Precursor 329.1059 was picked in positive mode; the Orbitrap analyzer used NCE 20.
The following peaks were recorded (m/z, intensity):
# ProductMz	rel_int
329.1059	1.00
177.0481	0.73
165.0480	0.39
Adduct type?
[M+H]+
Mass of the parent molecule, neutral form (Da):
328.0994
Which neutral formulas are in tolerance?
C16H16N4O2S (-2.4 ppm), C16H22ClO3P (-2.7 ppm), C8H15ClF2N8O2 (+3.6 ppm), C9H16N10S2 (-4.4 ppm); 34 CHNOPSFCl formulas within 5 ppm
Predicted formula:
C16H16N4O2S
The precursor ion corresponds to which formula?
C16H17N4O2S+
Write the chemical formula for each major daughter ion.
177.0481 C9H9N2S+, 165.0480 C8H9N2S+
Detected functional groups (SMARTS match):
amide, thiophene, pyrazole
Structure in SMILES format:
Cn1nc(-c2cccs2)cc1CNC(=O)c1cc(C2CC2)on1
